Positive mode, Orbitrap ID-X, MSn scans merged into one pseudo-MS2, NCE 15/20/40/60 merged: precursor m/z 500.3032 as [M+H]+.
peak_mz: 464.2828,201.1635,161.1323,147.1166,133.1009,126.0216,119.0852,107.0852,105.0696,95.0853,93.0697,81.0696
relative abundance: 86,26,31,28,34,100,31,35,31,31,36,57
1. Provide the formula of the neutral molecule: C26H45NO6S
2. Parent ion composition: C26H46NO6S+
3. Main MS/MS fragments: 464.2828 C26H42NO4S+; 126.0216 C2H8NO3S+; 81.0696 C6H9+
4. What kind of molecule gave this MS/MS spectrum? Steroids and steroid derivatives / Bile acids, alcohols and derivatives
5. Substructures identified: amide; alcohol; sulfonic acid; steroid-type tetracycle
6. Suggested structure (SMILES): CC(CCC(=O)NCCS(=O)(=O)O)C1CCC2C3CCC4CC(O)CCC4(C)C3CC(O)C12C
7. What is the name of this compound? Taurodeoxycholic acid
8. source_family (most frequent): Hominidae
